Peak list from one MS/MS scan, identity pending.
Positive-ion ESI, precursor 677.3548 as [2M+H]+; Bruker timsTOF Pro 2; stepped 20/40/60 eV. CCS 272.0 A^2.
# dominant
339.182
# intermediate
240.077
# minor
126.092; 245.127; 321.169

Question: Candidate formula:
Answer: C19H22N4O2
Question: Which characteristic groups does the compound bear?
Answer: amide, benzene ring, pyrimidine
Question: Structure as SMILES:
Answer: Cc1nccc(C(=O)Nc2ccc(C(=O)N3CCCCCC3)cc2)n1
Question: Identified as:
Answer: N-[4-(azepane-1-carbonyl)phenyl]-2-methylpyrimidine-4-carboxamide
